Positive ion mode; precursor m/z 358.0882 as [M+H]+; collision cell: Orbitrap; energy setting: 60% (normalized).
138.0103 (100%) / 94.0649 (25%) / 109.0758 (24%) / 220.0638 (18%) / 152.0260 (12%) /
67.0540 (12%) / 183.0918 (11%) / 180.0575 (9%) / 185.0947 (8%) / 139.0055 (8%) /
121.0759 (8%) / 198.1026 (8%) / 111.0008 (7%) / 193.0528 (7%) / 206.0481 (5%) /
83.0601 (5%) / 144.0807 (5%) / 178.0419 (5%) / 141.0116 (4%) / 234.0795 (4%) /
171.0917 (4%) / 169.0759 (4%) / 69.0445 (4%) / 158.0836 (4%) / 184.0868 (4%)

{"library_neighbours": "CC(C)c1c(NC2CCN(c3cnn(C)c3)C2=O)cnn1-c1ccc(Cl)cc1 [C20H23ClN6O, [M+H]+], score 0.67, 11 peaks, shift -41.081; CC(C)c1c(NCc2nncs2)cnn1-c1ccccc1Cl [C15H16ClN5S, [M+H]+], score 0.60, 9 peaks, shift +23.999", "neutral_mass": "357.0815", "formula": "C17H16ClN5S", "rdbe": "12", "smiles": "CC(C)c1c(NCc2nc(C#N)cs2)cnn1-c1ccccc1Cl"}
